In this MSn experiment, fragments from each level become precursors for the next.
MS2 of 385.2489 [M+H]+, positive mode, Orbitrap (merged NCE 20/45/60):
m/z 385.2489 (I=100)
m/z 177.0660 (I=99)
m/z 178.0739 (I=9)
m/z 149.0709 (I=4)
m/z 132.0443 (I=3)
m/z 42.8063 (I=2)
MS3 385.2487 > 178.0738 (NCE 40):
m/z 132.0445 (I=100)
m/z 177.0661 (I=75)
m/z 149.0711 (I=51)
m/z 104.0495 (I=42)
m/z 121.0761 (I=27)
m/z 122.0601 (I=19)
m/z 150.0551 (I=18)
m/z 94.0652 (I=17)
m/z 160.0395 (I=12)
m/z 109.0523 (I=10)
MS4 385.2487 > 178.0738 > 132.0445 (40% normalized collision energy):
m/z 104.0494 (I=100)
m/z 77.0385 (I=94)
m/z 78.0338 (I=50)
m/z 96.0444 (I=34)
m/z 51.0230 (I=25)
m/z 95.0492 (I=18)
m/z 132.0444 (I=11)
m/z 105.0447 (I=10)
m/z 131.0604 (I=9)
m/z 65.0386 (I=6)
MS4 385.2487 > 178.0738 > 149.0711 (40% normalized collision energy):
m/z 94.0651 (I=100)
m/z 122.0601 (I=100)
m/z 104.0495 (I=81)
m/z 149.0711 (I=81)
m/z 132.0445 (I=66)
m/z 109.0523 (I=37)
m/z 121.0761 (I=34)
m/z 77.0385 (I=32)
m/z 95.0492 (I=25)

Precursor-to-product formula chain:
C23H33N2O3+ -(C14H23O)-> C9H10N2O2+ -(CH4NO)-> C8H6NO+
C23H33N2O3+ -(C14H23O)-> C9H10N2O2+ -(CHO)-> C8H9N2O+
Question: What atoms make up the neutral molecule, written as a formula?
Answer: C23H32N2O3
Question: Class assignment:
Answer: Isoindoles and derivatives / Isoindoles
Question: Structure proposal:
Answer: CC1CCC2C(C)(C)C(O)CCC2(C)C12Cc1c(O)cc3c(c1O2)C(N)=NC3
